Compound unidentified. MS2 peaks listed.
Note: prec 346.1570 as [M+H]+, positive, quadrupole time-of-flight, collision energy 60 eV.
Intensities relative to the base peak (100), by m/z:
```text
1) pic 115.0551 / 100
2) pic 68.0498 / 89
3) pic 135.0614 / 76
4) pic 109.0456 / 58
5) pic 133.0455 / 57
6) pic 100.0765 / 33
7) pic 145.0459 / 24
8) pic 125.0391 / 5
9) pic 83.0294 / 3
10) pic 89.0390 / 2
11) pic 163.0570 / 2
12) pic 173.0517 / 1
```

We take [M+H]+, so the intact neutral weighs 346.1570 - 1.0073 = 345.1497 Da.
Elemental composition C18H20FN3O3 (+2.5 ppm, RDBE 10), picked from 58 formulas within 10 ppm.
Interpreting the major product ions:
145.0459 C10H6F+, loss of C8H15N3O3
135.0614 C9H8F+, loss of C9H13N3O3
133.0455 C9H6F+, loss of C9H15N3O3
125.0391 C10H5+, loss of C8H16FN3O3
109.0456 C7H6F+, loss of C11H15N3O3; fluorobenzyl
100.0765 C5H10NO+, loss of C13H11FN2O2
68.0498 C4H6N+, loss of C14H15FN2O3
Bond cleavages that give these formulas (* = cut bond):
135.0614 *CC=Cc1ccccc1F
133.0455 *CC=Cc1ccccc1F
100.0765 *C1CC(OC)CN1*
Hence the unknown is COC1CC(c2nc(C)no2)N(C(=O)CC=Cc2ccccc2F)C1, corresponding to C18H20FN3O3.
